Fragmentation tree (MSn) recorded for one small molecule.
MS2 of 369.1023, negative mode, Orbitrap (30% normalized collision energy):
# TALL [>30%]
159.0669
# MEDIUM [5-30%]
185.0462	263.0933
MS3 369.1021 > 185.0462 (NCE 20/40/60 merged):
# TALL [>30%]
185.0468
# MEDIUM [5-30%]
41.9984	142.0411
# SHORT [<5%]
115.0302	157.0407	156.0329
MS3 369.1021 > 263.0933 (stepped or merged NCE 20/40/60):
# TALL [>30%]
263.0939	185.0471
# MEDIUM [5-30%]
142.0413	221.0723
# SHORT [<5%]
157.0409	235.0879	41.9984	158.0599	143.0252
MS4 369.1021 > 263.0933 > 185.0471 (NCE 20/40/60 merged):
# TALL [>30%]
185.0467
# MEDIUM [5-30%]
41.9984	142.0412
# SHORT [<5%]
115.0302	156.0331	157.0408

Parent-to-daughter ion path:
C18H17N4O3S- -(C9H12O2S)-> C9H5N4O-
C18H17N4O3S- -(C3H6O2S)-> C15H11N4O- -(C6H6)-> C9H5N4O-
{"adduct": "[M-H]-", "formula": "C18H18N4O3S", "smiles": "CC(C)S(=O)(=O)c1ccccc1C(=O)Nc1cccc(-c2ncn[nH]2)c1"}
